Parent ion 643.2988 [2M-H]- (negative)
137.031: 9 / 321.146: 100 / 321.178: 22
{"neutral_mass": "322.1529", "formula": "C16H22N2O5", "precursor_ion": "C32H43N4O10-", "fragments": "321.146 C16H21N2O5-", "instrument": "Bruker timsTOF Pro 2", "collision_energy": "20/40/60 eV combined", "ccs": "242.2"}
